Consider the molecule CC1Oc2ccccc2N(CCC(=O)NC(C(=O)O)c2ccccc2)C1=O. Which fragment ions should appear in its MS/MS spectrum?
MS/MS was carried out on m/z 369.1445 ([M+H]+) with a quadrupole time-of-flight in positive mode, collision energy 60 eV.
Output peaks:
> 30 % | 120.0446 [C7H6NO+] / 148.0762 [C9H10NO+]
5–30 % | 131.0492 [C9H7O+] / 103.0545 [C8H7+] / 107.0493 [C7H7O+] / 133.0525 [C8H7NO+] / 77.0386 [C6H5+]
≤ 5 % | 130.0656 [C9H8N+] / 93.0339 [C6H5O+] / 79.0544 [C6H7+] / 164.0711 [C9H10NO2+] / 106.0655 [C7H8N+] / 121.0650 [C8H9O+] / 146.0609 [C9H8NO+] / 136.0757 [C8H10NO+] / 93.0703 [C7H9+]
